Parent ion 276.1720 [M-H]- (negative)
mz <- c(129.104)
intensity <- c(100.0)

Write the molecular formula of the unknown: C15H23N3O2
Formula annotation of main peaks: 129.104 C6H13N2O-
What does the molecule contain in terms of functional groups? amide; urea; benzene ring
2D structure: Cc1ccc(CNC(=O)NCC(=O)NCC(C)C)cc1
Instrument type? Bruker timsTOF Pro 2
Which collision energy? 20 eV
Collision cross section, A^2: 172.9
